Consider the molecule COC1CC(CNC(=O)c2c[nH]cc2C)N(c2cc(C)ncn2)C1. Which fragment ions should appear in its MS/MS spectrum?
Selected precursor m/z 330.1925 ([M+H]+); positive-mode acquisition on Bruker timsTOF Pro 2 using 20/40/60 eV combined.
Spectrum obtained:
330.193/69[C17H24N5O2+] 223.156/100[C11H19N4O+] 206.130/71[C11H16N3O+] 174.104/21[C10H12N3+] 165.091/2 134.072/22[C7H8N3+] 108.045/90[C6H6NO+] 80.051/7[C5H6N+]
CCS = 179.4
